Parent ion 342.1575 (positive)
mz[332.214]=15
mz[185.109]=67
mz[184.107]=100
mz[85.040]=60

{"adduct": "[M+H]+", "formula": "C17H19N5O3", "precursor_ion": "C17H20N5O3+", "smiles": "Cc1nnc(C2CN(C(=O)Cc3ccc4[nH]ncc4c3)CC(C)O2)o1", "instrument": "Bruker timsTOF Pro 2", "collision_energy": "40 eV", "ccs": "243.7"}
